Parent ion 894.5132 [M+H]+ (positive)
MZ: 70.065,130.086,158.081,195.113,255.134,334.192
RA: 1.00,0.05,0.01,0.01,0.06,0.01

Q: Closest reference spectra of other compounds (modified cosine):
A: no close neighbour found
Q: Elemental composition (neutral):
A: C50H67N7O8
Q: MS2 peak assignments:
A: 255.134 C12H19N2O4+; 130.086 C6H12NO2+; 70.065 C4H8N+
Q: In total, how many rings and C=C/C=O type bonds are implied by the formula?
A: 21
Q: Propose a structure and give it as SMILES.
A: COC(=O)NC(C(=O)N1CCCC1C(=O)Nc1ccc(C2CCC(c3ccc(NC(=O)C4CCCN4C(=O)C(NC(=O)OC)C(C)C)cc3)N2c2ccc(C(C)(C)C)cc2)cc1)C(C)C
Q: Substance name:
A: Ombitasvir
Q: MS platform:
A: Orbitrap ID-X
Q: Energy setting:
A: NCE 30
